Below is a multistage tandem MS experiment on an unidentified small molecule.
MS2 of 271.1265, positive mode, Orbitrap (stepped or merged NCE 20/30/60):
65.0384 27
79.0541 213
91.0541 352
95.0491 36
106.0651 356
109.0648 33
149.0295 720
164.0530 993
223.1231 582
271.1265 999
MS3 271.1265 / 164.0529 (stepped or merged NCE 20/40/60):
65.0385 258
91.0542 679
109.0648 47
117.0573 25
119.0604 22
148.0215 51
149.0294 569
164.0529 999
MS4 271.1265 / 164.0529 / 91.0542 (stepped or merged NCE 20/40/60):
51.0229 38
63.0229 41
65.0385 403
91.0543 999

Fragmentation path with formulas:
C16H19N2S+, minus C7H9N gives C9H10NS+, minus C2H3NS gives C7H7+
What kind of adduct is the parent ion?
[M+H]+
Predicted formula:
C16H18N2S
Structural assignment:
CSC(=Nc1ccc(C)cc1)Nc1ccc(C)cc1
